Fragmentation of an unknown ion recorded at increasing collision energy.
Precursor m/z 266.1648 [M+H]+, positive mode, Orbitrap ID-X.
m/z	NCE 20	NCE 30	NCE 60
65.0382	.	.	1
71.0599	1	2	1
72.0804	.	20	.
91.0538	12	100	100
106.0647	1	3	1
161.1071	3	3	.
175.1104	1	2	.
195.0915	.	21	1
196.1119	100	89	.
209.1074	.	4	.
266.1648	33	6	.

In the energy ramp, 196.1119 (C14H14N+) starts as the base peak and 91.0538 (C7H7+) ends as it.
Fragment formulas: 196.1119 C14H14N+; 91.0538 C7H7+
Which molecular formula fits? C17H19N3
Top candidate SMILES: C(C1=NCCN1)N(Cc1ccccc1)c1ccccc1
Substance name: antazoline
